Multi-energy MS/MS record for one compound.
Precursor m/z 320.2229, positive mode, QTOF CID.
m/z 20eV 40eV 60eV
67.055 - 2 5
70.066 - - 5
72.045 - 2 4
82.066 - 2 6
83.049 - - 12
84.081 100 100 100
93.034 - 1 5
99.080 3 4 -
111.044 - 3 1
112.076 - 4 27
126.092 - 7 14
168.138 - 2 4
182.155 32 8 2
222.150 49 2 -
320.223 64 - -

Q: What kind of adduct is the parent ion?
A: [M+H]+
Q: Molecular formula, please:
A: C19H29NO3
Q: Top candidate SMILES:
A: CCOc1ccccc1OC1CCN(C(=O)CC(C)(C)C)CC1
Q: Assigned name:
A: 1-[4-(2-ethoxyphenoxy)piperidin-1-yl]-3,3-dimethylbutan-1-one
